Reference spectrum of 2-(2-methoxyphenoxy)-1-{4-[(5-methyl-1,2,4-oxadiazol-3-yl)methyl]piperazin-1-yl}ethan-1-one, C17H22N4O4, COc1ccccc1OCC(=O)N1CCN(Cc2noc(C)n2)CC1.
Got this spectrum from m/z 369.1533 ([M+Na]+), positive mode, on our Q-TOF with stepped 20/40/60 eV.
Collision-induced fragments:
+++ (> 30 %):
263.139
++ (5–30 %):
70.065, 97.076, 99.091, 122.037, 137.060, 327.142, 369.153
CCS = 187.1
